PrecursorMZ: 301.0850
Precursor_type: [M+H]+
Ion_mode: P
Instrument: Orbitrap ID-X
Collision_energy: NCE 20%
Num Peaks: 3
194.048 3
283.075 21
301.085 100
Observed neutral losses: H2O (water) to 283.075. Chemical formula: C15H13ClN4O. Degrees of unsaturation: 11. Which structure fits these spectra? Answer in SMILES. N#CC1(CC(=O)Nc2ccn(-c3ccccc3Cl)n2)CC1.
